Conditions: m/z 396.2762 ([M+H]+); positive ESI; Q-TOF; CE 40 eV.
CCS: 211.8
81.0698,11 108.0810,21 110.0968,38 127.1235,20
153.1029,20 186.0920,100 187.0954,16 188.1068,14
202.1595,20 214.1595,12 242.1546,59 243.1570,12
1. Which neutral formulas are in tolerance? C20H42FNOS2 (-0.7 ppm), C23H33N5O (+1.0 ppm), C20H34FN5O2 (-1.8 ppm), C19H39ClFN3O2 (-6.5 ppm), C16H38N5O4P (+7.0 ppm); 23 CHNOPSFCl formulas within 10 ppm
2. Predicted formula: C23H33N5O
3. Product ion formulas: 153.1029 C8H13N2O+; 110.0968 C7H12N+; 108.0810 C7H10N+
4. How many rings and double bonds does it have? 10
5. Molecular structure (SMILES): CCCc1c(C(=O)N2CC3CCC(N)C3C2)nnn1-c1ccc(C(C)(C)C)cc1
